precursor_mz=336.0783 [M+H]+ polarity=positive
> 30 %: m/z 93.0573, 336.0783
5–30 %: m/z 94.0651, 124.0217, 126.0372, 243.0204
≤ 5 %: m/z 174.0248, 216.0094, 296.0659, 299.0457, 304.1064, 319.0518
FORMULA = C16H12F3N3S
FRAGMENTS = 243.0204 C10H6F3N2S+, 126.0372 C6H8NS+, 124.0217 C6H6NS+, 94.0651 C6H8N+, 93.0573 C6H7N+
SMILES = N#CC(=C(N)Sc1ccc(N)cc1)c1ccccc1C(F)(F)F
INSTRUMENT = Orbitrap ID-X
COLLISION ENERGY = NCE 20%
